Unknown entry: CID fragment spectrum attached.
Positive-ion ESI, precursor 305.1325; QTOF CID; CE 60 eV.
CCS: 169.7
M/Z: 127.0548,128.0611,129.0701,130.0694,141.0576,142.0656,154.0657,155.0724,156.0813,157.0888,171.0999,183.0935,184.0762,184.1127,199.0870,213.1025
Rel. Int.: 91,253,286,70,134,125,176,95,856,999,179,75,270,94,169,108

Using [M+H]+, the arithmetic 305.1325 - 1.0073 gives 304.1252 Da for M.
formula_candidates=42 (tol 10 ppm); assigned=C16H20N2O2S; error=+2.2 ppm; rdbe=8
Working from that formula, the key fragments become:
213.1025 C13H13N2O+, loss of C3H8OS
199.0870 C12H11N2O+, loss of C4H10OS
184.0762 C12H10NO+, loss of C4H11NOS
157.0888 C11H11N+, loss of C5H10NO2S
156.0813 C11H10N+, loss of C5H11NO2S
155.0724 C11H9N+, loss of C5H12NO2S
154.0657 C11H8N+, loss of C5H13NO2S
142.0656 C10H8N+, loss of C6H13NO2S
141.0576 C10H7N+, loss of C6H14NO2S
Structure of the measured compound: N-(3-methanesulfinylpropyl)-4,6-dimethylquinoline-8-carboxamide, C16H20N2O2S, Cc1cc(C(=O)NCCCS(C)=O)c2nccc(C)c2c1.
